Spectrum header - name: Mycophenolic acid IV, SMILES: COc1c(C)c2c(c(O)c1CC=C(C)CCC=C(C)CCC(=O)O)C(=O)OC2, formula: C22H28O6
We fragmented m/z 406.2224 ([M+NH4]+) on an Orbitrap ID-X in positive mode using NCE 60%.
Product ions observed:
81.0698 <9> C6H9+
85.0647 <4> C5H9O+
91.0542 <19> C7H7+
95.0855 <4> C7H11+
103.0543 <15> C8H7+
107.0855 <5> C8H11+
109.0647 <5> C7H9O+
131.0493 <6> C9H7O+
135.0806 <5> C9H11O+
159.0442 <92> C10H7O2+
177.0550 <100> C10H9O3+
179.0706 <5> C10H11O3+
195.0655 <4> C10H11O4+
203.1072 <7> C13H15O2+
207.0656 <59> C11H11O4+
247.0970 <9> C14H15O4+
